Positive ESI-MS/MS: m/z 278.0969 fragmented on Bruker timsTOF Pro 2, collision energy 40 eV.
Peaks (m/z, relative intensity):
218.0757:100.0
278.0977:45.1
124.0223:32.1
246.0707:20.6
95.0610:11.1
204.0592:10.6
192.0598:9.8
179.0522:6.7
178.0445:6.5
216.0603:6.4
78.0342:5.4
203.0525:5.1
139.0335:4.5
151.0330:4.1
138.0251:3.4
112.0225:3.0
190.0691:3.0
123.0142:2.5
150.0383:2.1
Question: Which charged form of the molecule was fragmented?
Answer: [M+H]+
Question: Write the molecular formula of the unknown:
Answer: C13H15N3O2S
Question: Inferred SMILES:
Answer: n12c(nnc1-c1ccc(C)s1)CCC(C(=O)OC)C2
